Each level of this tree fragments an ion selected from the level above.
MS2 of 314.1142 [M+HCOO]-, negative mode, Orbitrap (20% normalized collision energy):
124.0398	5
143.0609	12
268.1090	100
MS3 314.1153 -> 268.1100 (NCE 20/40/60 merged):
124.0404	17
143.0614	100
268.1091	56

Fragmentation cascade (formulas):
C16H16N3O4- -(CH2O2)-> C15H14N3O2-
FORMULA: C15H15N3O2
SMILES: O=C(CNC(=O)C1CC1)Nc1cccc2ncccc12
